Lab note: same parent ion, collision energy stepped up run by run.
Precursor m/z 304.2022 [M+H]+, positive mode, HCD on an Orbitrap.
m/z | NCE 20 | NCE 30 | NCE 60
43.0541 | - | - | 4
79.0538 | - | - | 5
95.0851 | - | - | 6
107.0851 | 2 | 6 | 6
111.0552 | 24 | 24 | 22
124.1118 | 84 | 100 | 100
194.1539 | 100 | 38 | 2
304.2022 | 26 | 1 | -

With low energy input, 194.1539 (C12H20NO+) is the prominent product ion; with high energy input, 124.1118 (C8H14N+) is.
1. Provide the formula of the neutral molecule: C17H25N3O2
2. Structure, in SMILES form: Cc1cnc(OCC23CCCC2CN(C(=O)C(C)C)C3)nc1
3. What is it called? 1-(3a-{[(5-methylpyrimidin-2-yl)oxy]methyl}-octahydrocyclopenta[c]pyrrol-2-yl)-2-methylpropan-1-one
